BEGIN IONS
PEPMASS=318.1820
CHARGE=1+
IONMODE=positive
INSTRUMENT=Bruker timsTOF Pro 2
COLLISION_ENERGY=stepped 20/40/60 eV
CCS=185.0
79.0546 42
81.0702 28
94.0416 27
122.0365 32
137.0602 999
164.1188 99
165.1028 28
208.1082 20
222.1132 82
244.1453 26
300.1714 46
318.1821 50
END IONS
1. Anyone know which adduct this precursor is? [M+H]+
2. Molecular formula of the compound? C17H23N3O3
3. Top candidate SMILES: CCc1cc(C)c(C(=O)NC2CCOC2c2cnn(CC)c2)o1
